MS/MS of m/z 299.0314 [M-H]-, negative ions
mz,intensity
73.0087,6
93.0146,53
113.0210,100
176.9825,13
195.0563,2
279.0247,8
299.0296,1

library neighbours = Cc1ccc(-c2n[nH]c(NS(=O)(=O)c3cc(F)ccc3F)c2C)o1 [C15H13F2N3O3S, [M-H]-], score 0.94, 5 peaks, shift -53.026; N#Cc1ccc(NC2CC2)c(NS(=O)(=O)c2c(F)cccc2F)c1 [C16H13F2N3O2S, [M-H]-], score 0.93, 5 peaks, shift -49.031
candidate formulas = C7H13F5N2OS2 (-0.9 ppm), C10H4F4N6O (+1.3 ppm), C12H10F2N2O3S (+2.2 ppm), C13H13ClO6 (-4.6 ppm), C6H12F4N2O5S (-5.4 ppm); 70 CHNOPSFCl formulas within 10 ppm
formula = C12H10F2N2O3S
precursor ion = C12H9F2N2O3S-
fragments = 279.0247 C12H8FN2O3S-, 176.9825 C6H3F2O2S-, 113.0210 C6H3F2-, 93.0146 C6H2F-, 73.0087 C6H-
smiles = c1(F)cccc(F)c1S(=O)(=O)Nc1ccc(C)nc1O
instrument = Bruker timsTOF Pro 2
collision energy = 20/40/60 eV combined
ccs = 158.1
